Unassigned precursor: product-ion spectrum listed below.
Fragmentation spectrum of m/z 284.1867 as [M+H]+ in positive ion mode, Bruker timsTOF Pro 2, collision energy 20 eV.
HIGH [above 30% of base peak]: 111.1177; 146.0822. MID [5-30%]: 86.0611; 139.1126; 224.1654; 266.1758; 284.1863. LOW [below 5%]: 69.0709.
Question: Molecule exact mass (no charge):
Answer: 283.1784
Question: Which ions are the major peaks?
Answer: 266.1758 C15H24NO3+, 224.1654 C13H22NO2+, 146.0822 C6H12NO3+, 139.1126 C9H15O+, 111.1177 C8H15+, 86.0611 C4H8NO+, 69.0709 C5H9+
Question: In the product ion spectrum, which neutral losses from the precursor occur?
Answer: H2O (water) to 266.1758, C2H4O2 (acetic acid) to 224.1654
Question: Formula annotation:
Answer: C15H25NO4
Question: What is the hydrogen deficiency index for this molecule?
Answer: 4
Question: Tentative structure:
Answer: CCC1CCC(C(=O)N2CCOCC2CC(=O)O)CC1
